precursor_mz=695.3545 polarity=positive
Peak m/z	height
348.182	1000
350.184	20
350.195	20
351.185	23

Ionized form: [2M+H]+. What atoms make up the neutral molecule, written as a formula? C20H21N5O. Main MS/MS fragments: 348.182 C20H22N5O+. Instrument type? Bruker timsTOF Pro 2. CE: 20 eV. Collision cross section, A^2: 262.6.
